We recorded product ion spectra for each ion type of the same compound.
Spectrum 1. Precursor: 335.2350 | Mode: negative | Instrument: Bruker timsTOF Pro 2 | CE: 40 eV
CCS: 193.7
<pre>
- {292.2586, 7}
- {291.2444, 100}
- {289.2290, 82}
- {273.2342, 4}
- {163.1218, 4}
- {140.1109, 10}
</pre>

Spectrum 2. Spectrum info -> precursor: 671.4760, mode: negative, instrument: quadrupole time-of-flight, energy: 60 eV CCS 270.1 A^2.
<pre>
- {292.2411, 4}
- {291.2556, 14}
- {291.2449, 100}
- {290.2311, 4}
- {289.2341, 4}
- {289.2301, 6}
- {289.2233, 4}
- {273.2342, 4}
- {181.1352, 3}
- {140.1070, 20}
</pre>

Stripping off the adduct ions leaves 336.2423 from 335.2350 as [M-H]-; 336.2416 from 671.4760 as [2M-H]-.
Formula: C19H32N2O3
Label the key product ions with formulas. from the [M-H]- precursor, 291.2444 C18H31N2O-; 289.2290 C18H29N2O-; 273.2342 C18H29N2-
Deduced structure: O=C(O)C1(C(=O)NCC2CCN(CC3CC3)CC2)CCCCCC1
What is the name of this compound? 1-({[1-(cyclopropylmethyl)piperidin-4-yl]methyl}carbamoyl)cycloheptane-1-carboxylic acid
